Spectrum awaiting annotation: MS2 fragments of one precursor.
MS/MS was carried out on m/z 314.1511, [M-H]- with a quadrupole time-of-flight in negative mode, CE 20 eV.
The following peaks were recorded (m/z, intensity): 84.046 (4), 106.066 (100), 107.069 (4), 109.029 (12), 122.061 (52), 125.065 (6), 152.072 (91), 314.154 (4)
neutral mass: 315.1583
precursor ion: C17H20N3O3-
fragments: 152.072 C8H10NO2-; 122.061 C7H8NO-; 109.029 C6H5O2-; 106.066 C7H8N-; 84.046 C4H6NO-
formula: C17H21N3O3
rdbe: 9
groups: urea, pyridine, morpholine, furan
smiles: Cc1cnccc1CCNC(=O)N1CCOC(c2ccco2)C1
name: 2-(furan-2-yl)-N-[2-(3-methylpyridin-4-yl)ethyl]morpholine-4-carboxamide
